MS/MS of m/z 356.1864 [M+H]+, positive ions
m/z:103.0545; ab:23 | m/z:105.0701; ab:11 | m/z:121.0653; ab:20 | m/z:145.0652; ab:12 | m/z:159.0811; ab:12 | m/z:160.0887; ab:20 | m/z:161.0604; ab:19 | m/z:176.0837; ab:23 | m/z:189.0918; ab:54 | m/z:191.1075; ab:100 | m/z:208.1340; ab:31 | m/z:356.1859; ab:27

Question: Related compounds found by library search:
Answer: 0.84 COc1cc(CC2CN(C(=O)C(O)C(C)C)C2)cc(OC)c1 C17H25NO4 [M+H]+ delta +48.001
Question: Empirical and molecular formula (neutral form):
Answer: C21H25NO4
Question: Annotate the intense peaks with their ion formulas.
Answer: 208.1340 C12H18NO2+; 191.1075 C12H15O2+; 189.0918 C12H13O2+
Question: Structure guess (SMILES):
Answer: COc1cc(CC2CN(C(=O)C(O)Cc3ccccc3)C2)cc(OC)c1
Question: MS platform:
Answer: Bruker timsTOF Pro 2
Question: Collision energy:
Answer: stepped 20/40/60 eV
Question: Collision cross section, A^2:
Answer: 180.0
